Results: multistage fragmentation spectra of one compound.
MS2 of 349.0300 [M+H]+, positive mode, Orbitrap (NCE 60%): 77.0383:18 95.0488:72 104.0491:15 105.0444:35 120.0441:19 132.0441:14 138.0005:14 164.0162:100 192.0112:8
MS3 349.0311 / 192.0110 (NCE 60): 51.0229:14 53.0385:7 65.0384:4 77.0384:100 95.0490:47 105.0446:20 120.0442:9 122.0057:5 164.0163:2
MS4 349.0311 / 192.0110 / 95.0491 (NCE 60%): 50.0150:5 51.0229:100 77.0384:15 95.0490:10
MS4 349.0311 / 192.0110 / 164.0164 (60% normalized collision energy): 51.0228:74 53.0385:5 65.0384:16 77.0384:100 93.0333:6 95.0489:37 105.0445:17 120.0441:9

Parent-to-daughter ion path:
C15H13N2O4S2+, minus C6H7NO2S gives C9H6NO2S+, minus CO gives C8H6NOS+
{"formula": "C15H12N2O4S2", "smiles": "COC(=O)c1sccc1NC(=O)CSc1nc2ccccc2o1"}
